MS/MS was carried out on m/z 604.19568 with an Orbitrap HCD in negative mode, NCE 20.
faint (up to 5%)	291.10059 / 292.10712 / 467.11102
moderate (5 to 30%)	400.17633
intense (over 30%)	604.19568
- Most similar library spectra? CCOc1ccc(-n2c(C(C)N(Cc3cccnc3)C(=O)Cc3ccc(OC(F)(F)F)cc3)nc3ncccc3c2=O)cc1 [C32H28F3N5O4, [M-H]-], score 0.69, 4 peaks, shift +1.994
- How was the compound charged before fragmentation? [M-H]-
- Suggest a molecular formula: C32H27F4N5O3
- Which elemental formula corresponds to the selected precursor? C32H26F4N5O3-
- Which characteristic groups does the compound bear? amide; benzene ring; pyridine; pyrimidine; trifluoromethyl; aryl fluoride
- Write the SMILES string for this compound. CCOc1ccc(-n2c(C(C)N(Cc3cccnc3)C(=O)Cc3ccc(F)c(C(F)(F)F)c3)nc3ncccc3c2=O)cc1
